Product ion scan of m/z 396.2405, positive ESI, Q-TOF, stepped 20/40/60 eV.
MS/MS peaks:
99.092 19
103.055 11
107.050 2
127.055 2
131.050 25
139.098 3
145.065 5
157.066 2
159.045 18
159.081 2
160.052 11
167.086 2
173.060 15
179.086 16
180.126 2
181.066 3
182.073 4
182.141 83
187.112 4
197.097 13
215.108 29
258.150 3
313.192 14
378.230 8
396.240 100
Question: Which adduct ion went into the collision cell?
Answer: [M+H]+
Question: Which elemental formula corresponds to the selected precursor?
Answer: C22H30N5O2+
Question: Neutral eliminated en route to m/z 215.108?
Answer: C8H15N5
Question: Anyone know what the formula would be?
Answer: C22H29N5O2
Question: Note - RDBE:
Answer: 11
Question: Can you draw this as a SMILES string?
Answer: Cc1nc(CN2CCN(C(=O)C3CC34CC(C)(C)Oc3ccccc34)CC2)n[nH]1
